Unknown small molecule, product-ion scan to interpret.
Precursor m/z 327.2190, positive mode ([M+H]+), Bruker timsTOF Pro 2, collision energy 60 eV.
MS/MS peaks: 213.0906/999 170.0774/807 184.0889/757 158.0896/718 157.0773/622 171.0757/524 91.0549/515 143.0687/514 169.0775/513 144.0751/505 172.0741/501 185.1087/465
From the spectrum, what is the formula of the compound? C19H26N4O. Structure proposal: c1cc(C)cc(-n2ncc(NC(=O)N3CCCCCC3)c2CC)c1.
